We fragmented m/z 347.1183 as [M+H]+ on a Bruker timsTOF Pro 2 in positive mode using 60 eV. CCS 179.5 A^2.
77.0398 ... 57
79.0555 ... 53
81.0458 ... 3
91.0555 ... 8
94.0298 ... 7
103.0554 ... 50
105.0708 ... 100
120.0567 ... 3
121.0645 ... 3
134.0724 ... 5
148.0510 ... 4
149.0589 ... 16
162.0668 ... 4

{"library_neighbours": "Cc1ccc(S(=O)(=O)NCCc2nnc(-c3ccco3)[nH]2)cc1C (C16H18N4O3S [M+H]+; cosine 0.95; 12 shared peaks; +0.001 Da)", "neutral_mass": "346.1100", "candidate_formulas": "C13H16F6N2O2 (-1.7 ppm), C16H18N4O3S (+3.1 ppm), C19H20FO3P (-6.9 ppm); 89 CHNOPSFCl formulas within 10 ppm", "formula": "C16H18N4O3S", "fragments": "134.0724 C7H8N3+; 105.0708 C8H9+; 103.0554 C8H7+; 91.0555 C7H7+; 77.0398 C6H5+", "diagnostic_ions": "77.0398 = phenyl", "smiles": "N(CCc1nnc(-c2ccco2)[nH]1)S(=O)(=O)c1ccc(C)cc1C"}
